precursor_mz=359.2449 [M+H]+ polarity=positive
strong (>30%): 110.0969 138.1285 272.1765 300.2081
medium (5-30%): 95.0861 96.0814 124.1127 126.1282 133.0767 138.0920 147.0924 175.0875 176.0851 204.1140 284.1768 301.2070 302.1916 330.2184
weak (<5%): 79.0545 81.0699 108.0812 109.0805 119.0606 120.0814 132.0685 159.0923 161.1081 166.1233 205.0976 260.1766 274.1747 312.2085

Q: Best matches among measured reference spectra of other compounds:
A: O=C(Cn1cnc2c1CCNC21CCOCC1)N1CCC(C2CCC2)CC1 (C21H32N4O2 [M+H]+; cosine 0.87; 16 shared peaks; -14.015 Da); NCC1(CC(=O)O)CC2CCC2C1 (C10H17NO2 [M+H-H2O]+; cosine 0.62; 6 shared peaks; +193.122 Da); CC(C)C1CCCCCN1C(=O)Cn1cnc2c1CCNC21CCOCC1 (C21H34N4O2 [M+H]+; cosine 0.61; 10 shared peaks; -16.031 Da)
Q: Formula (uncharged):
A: C20H30N4O2
Q: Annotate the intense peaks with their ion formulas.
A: 300.2081 C18H26N3O+; 272.1765 C16H22N3O+; 175.0875 C10H11N2O+; 147.0924 C9H11N2+; 138.1285 C9H16N+; 124.1127 C8H14N+; 110.0969 C7H12N+; 96.0814 C6H10N+
Q: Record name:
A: 1-{7-azaspiro[3.5]nonan-7-yl}-2-{1,5,6,7-tetrahydrospiro[imidazo[4,5-c]pyridine-4,4'-oxan]-1-yl}ethan-1-one
Q: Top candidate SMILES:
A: O=C(Cn1cnc2c1CCNC21CCOCC1)N1CCC2(CCC2)CC1
Q: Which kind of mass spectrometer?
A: Bruker timsTOF Pro 2
Q: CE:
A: 60 eV
Q: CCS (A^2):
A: 195.4
